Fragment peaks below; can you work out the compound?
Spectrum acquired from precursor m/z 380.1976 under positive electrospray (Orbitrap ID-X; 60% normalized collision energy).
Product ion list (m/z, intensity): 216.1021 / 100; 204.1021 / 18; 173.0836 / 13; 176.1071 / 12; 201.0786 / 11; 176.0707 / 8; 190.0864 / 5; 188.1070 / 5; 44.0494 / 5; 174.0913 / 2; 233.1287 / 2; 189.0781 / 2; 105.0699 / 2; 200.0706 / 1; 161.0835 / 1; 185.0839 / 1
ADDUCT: [M+H]+
FORMULA: C22H25N3O3
SMILES: COc1ccc2c(c1)C1(CCN(C(=O)NCCc3ccccc3)C1)C(=O)N2C
NAME: 5-METHOXY-1-METHYL-2-OXO-N-(2-PHENYLETHYL)-1,2-DIHYDROSPIRO[INDOLE-3,3'-PYRROLIDINE]-1'-CARBOXAMIDE
